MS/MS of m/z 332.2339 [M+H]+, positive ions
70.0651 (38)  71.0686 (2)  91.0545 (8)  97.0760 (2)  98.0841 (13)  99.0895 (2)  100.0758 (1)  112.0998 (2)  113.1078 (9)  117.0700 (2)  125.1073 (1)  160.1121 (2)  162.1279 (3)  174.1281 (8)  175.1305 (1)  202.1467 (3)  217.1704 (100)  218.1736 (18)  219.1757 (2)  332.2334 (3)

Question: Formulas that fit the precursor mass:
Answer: C12H29N9S (-0.1 ppm), C19H29N3O2 (+2.0 ppm), C17H34NO3P (-3.0 ppm), C14H29F4N3O (+5.9 ppm), C12H26FN9O (+6.6 ppm); 13 CHNOPSFCl formulas within 10 ppm
Question: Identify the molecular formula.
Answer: C19H29N3O2
Question: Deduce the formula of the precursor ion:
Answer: C19H30N3O2+
Question: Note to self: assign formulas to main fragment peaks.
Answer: 217.1704 C14H21N2+, 174.1281 C12H16N+, 113.1078 C6H13N2+, 98.0841 C5H10N2+, 91.0545 C7H7+, 70.0651 C4H8N+
Question: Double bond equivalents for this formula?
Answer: 7
Question: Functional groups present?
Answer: amide, tertiary amine, benzene ring, piperazine, morpholine
Question: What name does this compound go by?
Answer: 1-(morpholin-4-yl)-2-[4-(3-phenylpropyl)piperazin-1-yl]ethan-1-one
Question: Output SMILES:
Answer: O=C(CN1CCN(CCCc2ccccc2)CC1)N1CCOCC1
Question: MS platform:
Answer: Bruker timsTOF Pro 2
Question: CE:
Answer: 40 eV
Question: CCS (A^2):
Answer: 182.3
